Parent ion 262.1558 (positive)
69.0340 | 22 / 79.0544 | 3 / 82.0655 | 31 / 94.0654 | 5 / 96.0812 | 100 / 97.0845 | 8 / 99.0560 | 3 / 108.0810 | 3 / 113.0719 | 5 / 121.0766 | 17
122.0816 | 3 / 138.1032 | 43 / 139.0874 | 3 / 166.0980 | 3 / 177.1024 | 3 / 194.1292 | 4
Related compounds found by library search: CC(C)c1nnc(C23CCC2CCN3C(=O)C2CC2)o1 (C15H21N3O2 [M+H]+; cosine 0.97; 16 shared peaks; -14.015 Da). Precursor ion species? [M+H]+. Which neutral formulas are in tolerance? C14H19N3O2 (+3.1 ppm), C12H24NO3P (-3.3 ppm), C9H19F4N3O (+8.0 ppm); 9 CHNOPSFCl formulas within 10 ppm. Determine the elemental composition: C14H19N3O2. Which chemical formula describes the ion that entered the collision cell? C14H20N3O2+. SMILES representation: CCc1nnc(C23CCC2CCN3C(=O)C2CC2)o1. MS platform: Bruker timsTOF Pro 2. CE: 40 eV. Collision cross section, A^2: 160.2.
